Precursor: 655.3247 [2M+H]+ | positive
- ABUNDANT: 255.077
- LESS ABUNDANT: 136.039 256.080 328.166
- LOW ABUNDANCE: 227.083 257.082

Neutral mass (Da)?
327.1583
So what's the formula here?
C18H21N3O3
Degrees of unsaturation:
10
Any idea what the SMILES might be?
CCN(CC)C(=O)c1cccc(NC(=O)c2ccc(OC)nc2)c1
Instrument:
Bruker timsTOF Pro 2
Which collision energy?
60 eV
Collision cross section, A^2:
253.0
